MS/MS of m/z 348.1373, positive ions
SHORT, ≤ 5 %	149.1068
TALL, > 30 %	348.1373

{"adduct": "[M+H]+", "formula": "C17H21N3O3S", "precursor_ion": "C17H22N3O3S+", "fragments": "149.1068 C9H13N2+", "smiles": "CC(=O)c1cccc(S(=O)(=O)N2CCCC(c3ccn(C)n3)C2)c1", "instrument": "Orbitrap ID-X", "collision_energy": "NCE 20"}
